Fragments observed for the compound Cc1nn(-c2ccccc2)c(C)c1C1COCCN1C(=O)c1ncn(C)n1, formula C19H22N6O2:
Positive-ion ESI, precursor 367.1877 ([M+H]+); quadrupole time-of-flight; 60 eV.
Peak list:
77.039[0.09] C6H5+;83.024[0.08];109.052[0.42] C4H5N4+;110.036[1.00] C4H4N3O+;117.058[0.03];118.066[0.10];130.066[0.05];131.073[0.02];144.082[0.04];153.077[0.04] C6H9N4O+;171.092[0.02] C11H11N2+;173.108[0.03] C11H13N2+;185.108[0.06] C12H13N2+;215.119[0.04] C13H15N2O+
Collision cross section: 190.7
